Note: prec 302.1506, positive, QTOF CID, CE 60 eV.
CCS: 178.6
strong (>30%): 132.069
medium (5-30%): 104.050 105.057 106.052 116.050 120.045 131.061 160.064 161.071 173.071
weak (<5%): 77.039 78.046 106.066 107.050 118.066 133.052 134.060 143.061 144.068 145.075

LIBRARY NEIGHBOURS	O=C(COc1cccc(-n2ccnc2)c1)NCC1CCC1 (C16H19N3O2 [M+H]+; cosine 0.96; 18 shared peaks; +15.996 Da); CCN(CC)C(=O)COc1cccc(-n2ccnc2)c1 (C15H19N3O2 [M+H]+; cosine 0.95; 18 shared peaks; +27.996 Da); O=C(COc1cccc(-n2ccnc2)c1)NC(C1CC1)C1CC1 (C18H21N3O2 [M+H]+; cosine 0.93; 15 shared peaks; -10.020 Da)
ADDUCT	[M+H]+
CANDIDATE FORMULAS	C16H19N3O3 (+2.3 ppm), C14H24NO4P (-3.2 ppm), C8H23N5O5S (+4.4 ppm), C11H20ClN7O (+5.1 ppm); 30 CHNOPSFCl formulas within 10 ppm
FORMULA	C16H19N3O3
RDBE	9
SMILES	O=C(COc1cccc(-n2ccnc2)c1)NC1CCOCC1
